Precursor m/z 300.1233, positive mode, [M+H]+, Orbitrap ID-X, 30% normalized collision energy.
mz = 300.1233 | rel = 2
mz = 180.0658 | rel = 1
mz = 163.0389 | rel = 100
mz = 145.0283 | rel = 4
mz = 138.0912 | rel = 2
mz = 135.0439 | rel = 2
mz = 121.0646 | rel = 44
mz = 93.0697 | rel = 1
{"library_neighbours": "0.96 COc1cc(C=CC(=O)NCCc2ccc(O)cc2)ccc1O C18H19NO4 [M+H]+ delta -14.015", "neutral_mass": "299.1158", "formula": "C17H17NO4", "fragments": "163.0389 C9H7O3+; 145.0283 C9H5O2+; 121.0646 C8H9O+", "class": "Phenylpropanoids and polyketides > Cinnamic acids and derivatives", "name": "n-trans-caffeoyltyramine", "smiles": "C(=CC(=O)NCCc1ccc(O)cc1)c1ccc(O)c(O)c1", "reported_from": "Lycium chinense, Limoniastrum guyonianum and others"}
